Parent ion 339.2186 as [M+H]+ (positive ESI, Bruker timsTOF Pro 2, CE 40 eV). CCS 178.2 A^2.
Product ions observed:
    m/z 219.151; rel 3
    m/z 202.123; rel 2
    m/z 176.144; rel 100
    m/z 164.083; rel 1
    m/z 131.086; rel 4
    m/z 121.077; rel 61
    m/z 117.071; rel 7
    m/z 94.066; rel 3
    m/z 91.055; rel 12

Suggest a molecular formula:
C20H26N4O
In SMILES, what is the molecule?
O=C(NC1CCc2cn[nH]c2C1)N1CCC(Cc2ccccc2)CC1
